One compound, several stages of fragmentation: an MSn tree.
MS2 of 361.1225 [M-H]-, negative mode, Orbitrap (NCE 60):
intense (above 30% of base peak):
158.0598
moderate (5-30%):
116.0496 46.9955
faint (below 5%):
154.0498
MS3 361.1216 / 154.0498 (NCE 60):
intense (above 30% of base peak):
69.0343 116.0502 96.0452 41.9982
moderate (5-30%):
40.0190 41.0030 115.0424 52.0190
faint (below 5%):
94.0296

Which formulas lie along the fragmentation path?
C18H21N2O4S-, minus C11H13NOS gives C7H8NO3-
What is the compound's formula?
C18H22N2O4S
Structure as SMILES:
C(C)(=O)c1cn(CCC(=O)NC(CCSC)C(=O)O)c2ccccc12
